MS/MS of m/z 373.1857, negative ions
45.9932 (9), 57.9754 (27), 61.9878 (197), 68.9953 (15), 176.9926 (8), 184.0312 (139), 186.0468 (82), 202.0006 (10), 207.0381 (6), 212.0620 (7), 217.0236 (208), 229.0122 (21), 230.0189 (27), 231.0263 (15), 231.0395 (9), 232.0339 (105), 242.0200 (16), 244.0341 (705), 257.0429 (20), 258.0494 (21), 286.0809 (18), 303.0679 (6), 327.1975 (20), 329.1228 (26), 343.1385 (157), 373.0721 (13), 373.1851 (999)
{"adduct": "[M-H]-", "candidate_formulas": "C13H31ClN4O6 (-0.6 ppm), C20H27FN4S (-2.9 ppm), C16H29F3O6 (+3.6 ppm); 34 CHNOPSFCl formulas within 5 ppm", "formula": "C20H27FN4S", "precursor_ion": "C20H26FN4S-", "rdbe": "9", "smiles": "CCN(CC)CCCC(C)Nc1c(C#N)c(SC)nc2ccc(F)cc12", "instrument": "Orbitrap ID-X", "collision_energy": "merged NCE 20/45/60"}
